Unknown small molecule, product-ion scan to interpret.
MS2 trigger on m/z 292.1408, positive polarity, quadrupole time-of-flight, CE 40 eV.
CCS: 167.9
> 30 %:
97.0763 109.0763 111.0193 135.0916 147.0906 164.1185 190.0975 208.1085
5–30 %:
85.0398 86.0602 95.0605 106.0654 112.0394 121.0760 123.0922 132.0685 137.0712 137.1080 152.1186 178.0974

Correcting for [M+H]+, the parent compound comes out at 292.1408 - 1.0073 = 291.1335 Da.
Note: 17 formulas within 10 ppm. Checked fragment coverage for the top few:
C13H17N5O3 +1.3 ppm, 93%
C10H18FN5O4 -2.6 ppm, 75%
C11H22N3O4P -4.4 ppm, 75%
C11H16F3N5O +9.7 ppm, 73%
The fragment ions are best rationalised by C13H17N5O3 (delta +1.3 ppm, RDBE 8).
Assigned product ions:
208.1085 C10H14N3O2+, loss of C3H4N2O
190.0975 C10H12N3O+, loss of C3H6N2O2
164.1185 C9H14N3+, loss of C4H4N2O3
147.0906 C9H11N2+, loss of C4H7N3O3
135.0916 C8H11N2+, loss of C5H7N3O3
111.0193 C4H3N2O2+, loss of C9H15N3O
109.0763 C6H9N2+, loss of C7H9N3O3
97.0763 C5H9N2+, loss of C8H9N3O3
85.0398 C3H5N2O+, loss of C10H13N3O2
Structural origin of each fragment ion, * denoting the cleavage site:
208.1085 *C(=O)NC1CCOC1c1cnn(C)c1C
111.0193 *C(=O)Nc1ccon1
109.0763 *C(*)c1cnn(C)c1C
97.0763 *c1cnn(C)c1C
Assigned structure Cc1c(C2OCCC2NC(=O)Nc2ccon2)cnn1C; molecular formula C13H17N5O3.
